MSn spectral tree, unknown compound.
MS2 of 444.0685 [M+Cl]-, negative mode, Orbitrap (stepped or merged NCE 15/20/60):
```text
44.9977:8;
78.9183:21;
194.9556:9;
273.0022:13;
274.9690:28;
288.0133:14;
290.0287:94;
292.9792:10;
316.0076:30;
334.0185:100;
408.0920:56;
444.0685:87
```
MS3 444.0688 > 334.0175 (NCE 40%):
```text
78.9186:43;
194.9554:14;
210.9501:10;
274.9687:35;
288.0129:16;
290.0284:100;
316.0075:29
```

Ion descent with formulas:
C18H24BrClN3O3- -(C4H11ClO)-> C14H13BrN3O2-
formula	C18H24BrN3O3
smiles	CC(C)(C)OC(=O)N1C2CCC(C2)C1C(=O)Nc1ccc(Br)cc1N
